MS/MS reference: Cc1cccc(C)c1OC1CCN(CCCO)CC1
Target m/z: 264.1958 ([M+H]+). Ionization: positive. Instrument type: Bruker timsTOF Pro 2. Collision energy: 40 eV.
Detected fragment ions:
strong (over 30%):
98.097
medium (5 to 30%):
84.081 112.112 70.065
weak (up to 5%):
142.123 124.112 96.081 114.092
